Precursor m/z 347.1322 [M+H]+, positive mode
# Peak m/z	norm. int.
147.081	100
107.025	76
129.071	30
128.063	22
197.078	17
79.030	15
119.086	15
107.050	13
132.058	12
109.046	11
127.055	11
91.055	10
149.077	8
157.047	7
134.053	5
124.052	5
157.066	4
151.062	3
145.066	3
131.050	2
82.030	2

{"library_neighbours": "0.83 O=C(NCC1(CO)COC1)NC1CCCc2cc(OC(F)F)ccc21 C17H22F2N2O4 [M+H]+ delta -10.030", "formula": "C17H16F2N4O2", "smiles": "Cc1noc2ncnc(NC3CCCc4cc(OC(F)F)ccc43)c12", "instrument": "Bruker timsTOF Pro 2", "collision_energy": "60 eV", "ccs": "183.1"}
